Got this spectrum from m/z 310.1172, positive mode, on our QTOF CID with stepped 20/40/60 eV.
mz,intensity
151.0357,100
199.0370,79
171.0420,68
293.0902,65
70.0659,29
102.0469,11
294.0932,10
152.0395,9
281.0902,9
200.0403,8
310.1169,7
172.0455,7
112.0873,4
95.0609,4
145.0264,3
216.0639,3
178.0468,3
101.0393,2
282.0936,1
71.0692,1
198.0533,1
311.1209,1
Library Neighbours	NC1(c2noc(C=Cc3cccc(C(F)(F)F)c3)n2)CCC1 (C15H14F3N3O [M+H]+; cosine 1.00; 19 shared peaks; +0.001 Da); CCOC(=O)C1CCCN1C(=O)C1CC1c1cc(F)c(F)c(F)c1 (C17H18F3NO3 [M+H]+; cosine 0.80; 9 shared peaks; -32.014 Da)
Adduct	[M+H]+
Neutral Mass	309.1089
Formula	C15H14F3N3O
Smiles	NC1(c2noc(C=Cc3ccc(C(F)(F)F)cc3)n2)CCC1
